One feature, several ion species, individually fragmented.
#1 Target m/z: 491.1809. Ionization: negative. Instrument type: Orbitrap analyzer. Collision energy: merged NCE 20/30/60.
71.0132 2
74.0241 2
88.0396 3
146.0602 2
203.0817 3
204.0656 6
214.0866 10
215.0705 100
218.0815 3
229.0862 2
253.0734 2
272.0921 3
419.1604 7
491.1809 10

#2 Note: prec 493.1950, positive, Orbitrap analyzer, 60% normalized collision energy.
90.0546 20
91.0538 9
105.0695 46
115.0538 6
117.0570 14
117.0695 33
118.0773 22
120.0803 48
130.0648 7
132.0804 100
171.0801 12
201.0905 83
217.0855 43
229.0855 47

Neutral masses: 492.1882 from 491.1809 as [M-H]-, 492.1877 from 493.1950 as [M+H]+.
Write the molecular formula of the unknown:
C27H28N2O7
Label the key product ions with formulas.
from the [M-H]- precursor, 419.1604 C24H23N2O5-, 218.0815 C12H12NO3-, 215.0705 C13H11O3-, 214.0866 C13H12NO2-, 204.0656 C11H10NO3-
What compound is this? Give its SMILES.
c1cccc(CC(NC(=O)COc2ccc3c4c(c(=O)oc3c2C)CCC4)C(=O)NCCC(=O)O)c1
Best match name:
EiM07-17364
